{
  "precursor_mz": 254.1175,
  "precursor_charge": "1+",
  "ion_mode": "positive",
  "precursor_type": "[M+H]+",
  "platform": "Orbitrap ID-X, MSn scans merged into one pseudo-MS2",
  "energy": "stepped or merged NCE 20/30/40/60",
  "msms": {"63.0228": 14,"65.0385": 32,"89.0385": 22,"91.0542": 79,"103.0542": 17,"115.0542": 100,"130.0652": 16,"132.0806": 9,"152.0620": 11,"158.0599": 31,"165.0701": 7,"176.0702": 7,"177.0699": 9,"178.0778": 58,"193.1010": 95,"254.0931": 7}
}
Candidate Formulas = C16H15NO2 (-0.2 ppm), C8H17ClFN5O (-1.4 ppm), C11H18F3NS (-3.9 ppm); 11 CHNOPSFCl formulas within 5 ppm
Formula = C16H15NO2
Fragments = 193.1010 C15H13+, 178.0778 C14H10+, 158.0599 C10H8NO+, 115.0542 C9H7+, 91.0542 C7H7+
Diagnostic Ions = 91.0542 = benzyl/tropylium
Smiles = c1ccccc1C(c1ccccc1)C1COC(=O)N1
